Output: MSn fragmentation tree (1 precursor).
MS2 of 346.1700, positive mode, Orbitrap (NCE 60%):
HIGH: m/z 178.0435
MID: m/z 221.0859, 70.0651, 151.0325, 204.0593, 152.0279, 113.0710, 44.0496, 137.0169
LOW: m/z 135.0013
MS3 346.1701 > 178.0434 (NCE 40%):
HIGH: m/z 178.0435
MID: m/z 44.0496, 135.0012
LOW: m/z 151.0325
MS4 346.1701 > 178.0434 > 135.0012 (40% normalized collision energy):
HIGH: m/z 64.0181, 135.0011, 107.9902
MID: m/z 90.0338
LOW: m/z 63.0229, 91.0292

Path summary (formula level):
C17H24N5OS+ -(C9H16N2O)-> C8H8N3S+ -(C2H5N)-> C6H3N2S+
{"adduct": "[M+H]+", "formula": "C17H23N5OS", "smiles": "O=C(NC1CCCCC1)N1CCN(c2ncnc3sccc23)CC1"}
